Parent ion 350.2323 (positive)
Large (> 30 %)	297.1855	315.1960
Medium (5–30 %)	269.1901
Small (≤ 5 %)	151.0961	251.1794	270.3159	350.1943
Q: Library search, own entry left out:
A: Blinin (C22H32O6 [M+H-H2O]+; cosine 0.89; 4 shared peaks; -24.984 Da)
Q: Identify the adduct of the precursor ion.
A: [M+NH4]+
Q: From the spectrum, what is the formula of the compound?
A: C20H28O4
Q: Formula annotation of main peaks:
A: 315.1960 C20H27O3+, 297.1855 C20H25O2+, 269.1901 C19H25O+
Q: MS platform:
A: Orbitrap ID-X
Q: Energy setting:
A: NCE 20%
